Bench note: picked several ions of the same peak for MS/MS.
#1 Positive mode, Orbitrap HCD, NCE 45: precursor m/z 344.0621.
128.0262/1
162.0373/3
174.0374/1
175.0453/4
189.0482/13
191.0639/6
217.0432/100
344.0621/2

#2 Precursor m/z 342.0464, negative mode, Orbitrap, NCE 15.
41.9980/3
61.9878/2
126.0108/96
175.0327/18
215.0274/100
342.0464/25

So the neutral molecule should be 343.0548 from 344.0621 as [M+H]+, 343.0537 from 342.0464 as [M-H]-.
formula	C17H14ClN3OS
fragments	from the [M-H]- precursor, 41.9980 CNO-
smiles	O=C(NCc1ccnc(-c2cccs2)c1)Nc1ccccc1Cl
